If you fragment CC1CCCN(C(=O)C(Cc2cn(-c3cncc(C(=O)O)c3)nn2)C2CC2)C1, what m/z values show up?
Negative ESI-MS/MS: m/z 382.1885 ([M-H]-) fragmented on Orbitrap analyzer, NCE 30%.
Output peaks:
81.0340 41 C5H5O-
117.0453 306 C7H5N2-
130.0530 32
180.1389 79 C11H18NO-
211.0871 46
261.1719 96 C14H21N4O-
310.1925 999
